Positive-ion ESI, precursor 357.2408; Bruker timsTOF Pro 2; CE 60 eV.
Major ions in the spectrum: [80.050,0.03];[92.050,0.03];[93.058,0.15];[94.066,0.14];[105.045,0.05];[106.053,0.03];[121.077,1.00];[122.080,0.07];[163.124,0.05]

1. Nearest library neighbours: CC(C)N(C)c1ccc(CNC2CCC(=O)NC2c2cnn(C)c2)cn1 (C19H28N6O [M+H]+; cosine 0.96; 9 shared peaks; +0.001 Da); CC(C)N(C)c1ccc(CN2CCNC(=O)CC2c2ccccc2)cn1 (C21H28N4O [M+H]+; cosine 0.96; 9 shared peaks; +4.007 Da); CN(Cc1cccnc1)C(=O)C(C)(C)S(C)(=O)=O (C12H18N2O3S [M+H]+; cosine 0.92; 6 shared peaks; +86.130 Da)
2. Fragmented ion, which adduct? [M+H]+
3. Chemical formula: C19H28N6O
4. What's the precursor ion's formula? C19H29N6O+
5. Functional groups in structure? amide; secondary amine; pyridine; pyrazole
6. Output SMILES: CC(C)N(C)c1ccc(CNCC2CCn3ncc(C(N)=O)c3C2)cn1
